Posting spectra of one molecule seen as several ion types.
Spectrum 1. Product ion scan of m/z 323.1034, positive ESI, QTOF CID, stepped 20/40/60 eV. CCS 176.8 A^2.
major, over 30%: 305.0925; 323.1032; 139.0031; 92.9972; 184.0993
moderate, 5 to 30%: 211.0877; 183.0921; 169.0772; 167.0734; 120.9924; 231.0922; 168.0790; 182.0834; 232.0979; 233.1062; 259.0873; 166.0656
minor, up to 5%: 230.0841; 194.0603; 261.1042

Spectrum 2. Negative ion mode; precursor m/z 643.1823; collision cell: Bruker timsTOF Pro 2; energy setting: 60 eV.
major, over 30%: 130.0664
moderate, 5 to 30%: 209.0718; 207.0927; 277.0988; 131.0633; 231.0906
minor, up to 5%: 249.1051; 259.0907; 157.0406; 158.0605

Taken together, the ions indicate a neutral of 322.0961 from 323.1034 as [M+H]+, 322.0948 from 643.1823 as [2M-H]-.
Formula: C18H14N2O4
Fragments: from the [M+H]+ precursor, 305.0925 C18H13N2O3+, 211.0877 C13H11N2O+, 184.0993 C12H12N2+, 139.0031 C6H3O4+, 92.9972 C5HO2+
Smiles: O=C(O)c1coc(C(=O)Nc2ccccc2Nc2ccccc2)c1
